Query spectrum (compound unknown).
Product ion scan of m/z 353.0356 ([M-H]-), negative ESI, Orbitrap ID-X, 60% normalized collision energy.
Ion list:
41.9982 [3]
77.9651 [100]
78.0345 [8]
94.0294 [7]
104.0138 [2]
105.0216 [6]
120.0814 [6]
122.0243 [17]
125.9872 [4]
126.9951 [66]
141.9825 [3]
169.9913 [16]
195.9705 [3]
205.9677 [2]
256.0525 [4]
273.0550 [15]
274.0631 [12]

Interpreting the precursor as [M-H]- gives M = 353.0356 + 1.0073, i.e. 354.0429 Da.
Within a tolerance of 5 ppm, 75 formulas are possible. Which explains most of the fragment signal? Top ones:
C9H16ClN6O3PS -0.6 ppm, 100%
C10H16Cl2N6O2S -1.1 ppm, 99%
C12H17F2N2O2PS2 -2.4 ppm, 98%
C15H15ClN2O4S -3.5 ppm, 100%
Coverage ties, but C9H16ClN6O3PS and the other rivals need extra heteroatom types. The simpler C15H15ClN2O4S is right (-3.5 ppm; RDBE 9).
Product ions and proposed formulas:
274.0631 C15H13ClNO2-, loss of HNO2S
273.0550 C15H12ClNO2-, loss of H2NO2S
256.0525 C15H11ClNO-, loss of H3NO3S
195.9705 C7H2NO4S-, loss of C8H12ClN
169.9913 C6H4NO3S-, loss of C9H10ClNO
126.9951 C6H4ClO-, loss of C9H10N2O3S
120.0814 C8H10N-, loss of C7H4ClNO4S
77.9651 NO2S-, loss of C15H14ClNO2
Bond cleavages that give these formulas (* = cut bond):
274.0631 *c1cc(C(=O)Nc2c(C)cccc2C)c(O)cc1Cl
273.0550 *c1cc(C(=O)Nc2c(C)cccc2C)c(O)cc1Cl
256.0525 *c1cc(C(=O)Nc2c(C)cccc2C)c(*)cc1Cl
195.9705 *C(=O)c1cc(S(N)(=O)=O)c(*)cc1O
Our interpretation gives Xipamide (C15H15ClN2O4S): Cc1cccc(C)c1NC(=O)c1cc(S(N)(=O)=O)c(Cl)cc1O
